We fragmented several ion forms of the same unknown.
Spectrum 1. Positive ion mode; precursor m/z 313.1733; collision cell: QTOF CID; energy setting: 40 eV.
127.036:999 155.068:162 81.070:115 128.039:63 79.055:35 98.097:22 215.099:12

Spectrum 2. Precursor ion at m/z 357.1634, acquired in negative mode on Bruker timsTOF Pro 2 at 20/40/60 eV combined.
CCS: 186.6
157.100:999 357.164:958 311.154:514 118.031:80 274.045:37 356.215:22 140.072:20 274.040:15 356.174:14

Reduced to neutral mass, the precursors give 312.1660 from 313.1733 as [M+H]+, 312.1652 from 357.1634 as [M+HCOO]-.
{"formula": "C16H22F2N2O2", "fragments": "from the [M+H]+ precursor, 155.068 C9H9F2+; 127.036 C7H5F2+; 81.070 C6H9+; 79.055 C6H7+", "smiles": "CC(CNC(=O)NC1CCC(O)CC1)c1ccc(F)c(F)c1"}
